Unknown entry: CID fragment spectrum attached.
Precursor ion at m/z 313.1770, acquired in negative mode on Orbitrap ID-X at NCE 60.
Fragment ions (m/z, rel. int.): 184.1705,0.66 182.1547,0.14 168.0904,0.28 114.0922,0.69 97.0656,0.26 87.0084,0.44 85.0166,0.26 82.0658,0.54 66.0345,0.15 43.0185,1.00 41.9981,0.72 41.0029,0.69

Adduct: [M-H]-
Neutral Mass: 314.1842
Precursor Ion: C15H25N2O5-
Fragments: 184.1705 C11H22NO-; 168.0904 C8H12N2O2-; 114.0922 C6H12NO-; 87.0084 C3H3O3-; 82.0658 C5H8N-; 43.0185 C2H3O-; 41.9981 CNO-; 41.0029 C2HO-
Diagnostic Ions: 41.9981 = cyanate
Formula: C15H26N2O5
Rdbe: 4
Class: Carboxylic acids and derivatives / Amino acids, peptides, and analogues
Groups: carboxylic acid, amide, epoxide
Smiles: CC(C)CCNC(=O)C(CC(C)C)NC(=O)C1OC1C(=O)O
